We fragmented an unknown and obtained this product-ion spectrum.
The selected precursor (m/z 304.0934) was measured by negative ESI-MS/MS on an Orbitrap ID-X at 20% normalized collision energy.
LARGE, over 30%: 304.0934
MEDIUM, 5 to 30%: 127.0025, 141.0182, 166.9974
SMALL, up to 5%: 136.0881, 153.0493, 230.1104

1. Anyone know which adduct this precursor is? [M-H]-
2. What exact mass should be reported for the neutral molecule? 305.0998
3. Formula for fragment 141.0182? C7H6FS-
4. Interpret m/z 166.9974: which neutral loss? C7H11N3
5. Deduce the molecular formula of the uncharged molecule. C15H16FN3OS
6. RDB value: 9
7. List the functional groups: amide; thioether; benzene ring; pyrazole; aryl fluoride
8. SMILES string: c1cc(SCC(=O)Nc2c3c(nn2C)CCC3)ccc1F
